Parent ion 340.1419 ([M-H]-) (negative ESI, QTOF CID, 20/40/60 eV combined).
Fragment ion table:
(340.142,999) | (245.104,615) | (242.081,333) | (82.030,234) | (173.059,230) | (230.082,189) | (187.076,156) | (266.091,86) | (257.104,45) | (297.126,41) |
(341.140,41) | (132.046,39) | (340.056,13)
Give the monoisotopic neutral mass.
341.1488
Formula, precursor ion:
C17H18N5O3-
So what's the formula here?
C17H19N5O3
How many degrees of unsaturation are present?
11
Compound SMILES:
Cc1cc(CN(C)C(=O)c2cc(C3CC3)nc3c2c(=O)[nH]n3C)no1
